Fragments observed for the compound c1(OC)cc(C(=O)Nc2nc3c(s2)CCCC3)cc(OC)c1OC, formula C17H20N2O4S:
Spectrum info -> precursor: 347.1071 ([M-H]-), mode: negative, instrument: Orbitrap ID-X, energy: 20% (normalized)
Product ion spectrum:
|m/e|Height|Annotation|
|---|---|---|
|347.108|1.00|C17H19N2O4S-|
|332.085|0.04|C16H16N2O4S-|
|301.114|0.72||
|272.074|0.03||
|152.042|0.04|C7H8N2S-|
